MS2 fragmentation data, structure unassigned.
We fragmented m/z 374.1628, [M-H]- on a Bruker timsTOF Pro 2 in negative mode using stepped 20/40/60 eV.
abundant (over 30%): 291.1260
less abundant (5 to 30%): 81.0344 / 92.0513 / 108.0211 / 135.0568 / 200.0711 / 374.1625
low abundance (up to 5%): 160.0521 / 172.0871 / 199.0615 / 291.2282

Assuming [M-H]-, subtracting the adduct gives 374.1628 + 1.0073 = 375.1701 Da for the neutral.
Of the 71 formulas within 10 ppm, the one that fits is C21H21N5O2 (+1.5 ppm, RDBE 14).
Annotated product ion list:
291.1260 C17H15N4O-, loss of C4H5NO
199.0615 C10H7N4O-, loss of C11H13NO
135.0568 C7H7N2O-, loss of C14H13N3O
108.0211 C4H2N3O-, loss of C17H18N2O
92.0513 C6H6N-, loss of C15H14N4O2
What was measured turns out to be O=C(Nc1ccc(C(=O)Nc2ccn(Cc3ccccc3)n2)cc1)NC1CC1, i.e. C21H21N5O2.
